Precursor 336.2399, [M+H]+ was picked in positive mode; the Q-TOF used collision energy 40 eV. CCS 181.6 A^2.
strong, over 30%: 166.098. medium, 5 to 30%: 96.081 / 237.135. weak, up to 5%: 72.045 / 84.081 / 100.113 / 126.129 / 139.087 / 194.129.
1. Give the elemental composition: C17H29N5O2
2. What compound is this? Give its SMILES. CC(C)N(CCNC(=O)Cn1nc2n(c1=O)CCCCC2)C1CC1
